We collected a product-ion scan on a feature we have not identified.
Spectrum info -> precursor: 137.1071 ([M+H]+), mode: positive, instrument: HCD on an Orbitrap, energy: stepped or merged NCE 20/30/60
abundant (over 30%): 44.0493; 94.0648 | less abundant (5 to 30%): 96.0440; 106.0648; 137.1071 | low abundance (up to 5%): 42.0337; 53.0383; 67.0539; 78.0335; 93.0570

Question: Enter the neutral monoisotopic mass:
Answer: 136.1000
Question: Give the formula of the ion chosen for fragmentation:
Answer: C8H13N2+
Question: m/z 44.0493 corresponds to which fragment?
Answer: C2H6N+
Question: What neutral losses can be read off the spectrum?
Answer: CH5N (methylamine) to 106.0648
Question: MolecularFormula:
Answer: C8H12N2
Question: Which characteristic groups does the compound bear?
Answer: secondary amine, pyridine
Question: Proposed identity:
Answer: betahistine
Question: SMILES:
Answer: CNCCc1ccccn1
Question: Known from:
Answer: Caenorhabditis elegans
